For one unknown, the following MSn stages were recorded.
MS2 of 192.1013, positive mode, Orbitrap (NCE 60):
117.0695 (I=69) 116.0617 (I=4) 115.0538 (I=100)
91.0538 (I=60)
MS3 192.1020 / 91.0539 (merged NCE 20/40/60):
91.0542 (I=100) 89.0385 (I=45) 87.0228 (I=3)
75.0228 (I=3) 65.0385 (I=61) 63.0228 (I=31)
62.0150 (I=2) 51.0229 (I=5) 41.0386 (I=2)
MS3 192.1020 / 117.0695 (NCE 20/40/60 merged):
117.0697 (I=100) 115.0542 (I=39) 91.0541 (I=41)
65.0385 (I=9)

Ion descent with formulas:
C11H14NO2+, minus C4H7NO2 gives C7H7+
C11H14NO2+, minus C2H5NO2 gives C9H9+
Ion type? [M+H]+. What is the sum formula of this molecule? C11H13NO2. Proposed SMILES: O=C(O)CNC1Cc2ccccc2C1.
